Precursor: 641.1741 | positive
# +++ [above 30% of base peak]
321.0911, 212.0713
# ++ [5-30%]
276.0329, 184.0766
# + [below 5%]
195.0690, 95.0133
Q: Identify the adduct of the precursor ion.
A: [2M+H]+
Q: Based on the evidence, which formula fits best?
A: C15H16N2O4S
Q: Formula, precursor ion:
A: C30H33N4O8S2+
Q: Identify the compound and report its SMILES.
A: CCNS(=O)(=O)c1ccc2c(c1)N(C(=O)c1ccoc1)CC2
Q: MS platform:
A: Bruker timsTOF Pro 2
Q: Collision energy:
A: 20/40/60 eV combined
Q: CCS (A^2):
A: 235.3
